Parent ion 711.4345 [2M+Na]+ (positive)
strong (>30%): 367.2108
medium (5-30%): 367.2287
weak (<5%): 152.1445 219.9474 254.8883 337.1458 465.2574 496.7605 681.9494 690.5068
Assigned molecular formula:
C19H28N4O2
Assigned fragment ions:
367.2108 C19H28N4NaO2+, 152.1445 C10H18N+
Which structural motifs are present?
amide, pyridine, pyrazole
Proposed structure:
Cc1nc2c(c(C)c1CCC(=O)N1CCCCC(C)C1)c(=O)[nH]n2C
Instrument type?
Bruker timsTOF Pro 2
CE:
20/40/60 eV combined
Collision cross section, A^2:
270.2
